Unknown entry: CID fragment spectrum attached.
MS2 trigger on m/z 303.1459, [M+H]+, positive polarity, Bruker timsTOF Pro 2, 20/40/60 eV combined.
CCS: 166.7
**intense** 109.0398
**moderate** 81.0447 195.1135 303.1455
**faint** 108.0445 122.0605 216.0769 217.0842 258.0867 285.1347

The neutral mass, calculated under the [M+H]+ assumption, is 303.1459 - 1.0073 = 302.1386 Da.
The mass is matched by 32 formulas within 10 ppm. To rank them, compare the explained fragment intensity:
C15H18N4O3 +2.4 ppm, 100%
C13H23N2O4P -3.0 ppm, 98%
C14H23ClN2O3 -3.6 ppm, 98%
C10H19ClN8O +5.3 ppm, 98%
C9H19N8O2P +5.8 ppm, 98%
best_formula=C15H18N4O3 ppm_error=+2.4 rdbe=9
Product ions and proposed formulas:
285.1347 C15H17N4O2+, loss of water (H2O)
195.1135 C10H15N2O2+, loss of C5H4N2O
122.0605 C7H8NO+, loss of C8H11N3O2
109.0398 C5H5N2O+, loss of C10H14N2O2
81.0447 C4H5N2+, loss of C11H14N2O3
For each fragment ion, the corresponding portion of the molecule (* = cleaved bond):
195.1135 *Nc1ccc(OCC(=O)N(C)C)cc1
122.0605 *COc1ccc(N*)cc1
109.0398 *C(=O)c1c[nH]c(C)n1
81.0447 *c1c[nH]c(C)n1
The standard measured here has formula C15H18N4O3 and structure Cc1nc(C(=O)Nc2ccc(OCC(=O)N(C)C)cc2)c[nH]1.
